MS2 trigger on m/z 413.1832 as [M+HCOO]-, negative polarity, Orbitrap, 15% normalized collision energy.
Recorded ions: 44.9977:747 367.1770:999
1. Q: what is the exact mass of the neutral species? 368.1848
2. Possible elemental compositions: C20H24N4O3 (+0.4 ppm), C15H27F3N4OS (-2.1 ppm), C14H30Cl2N6O (-2.2 ppm), C15H25ClN8O (+2.7 ppm); 30 CHNOPSFCl formulas within 5 ppm
3. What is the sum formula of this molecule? C20H24N4O3
4. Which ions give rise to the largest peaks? 367.1770 C20H23N4O3-
5. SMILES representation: N1C(=O)CCc2cc(C(=O)NC3CCCOC3c3nccn3CC)ccc21
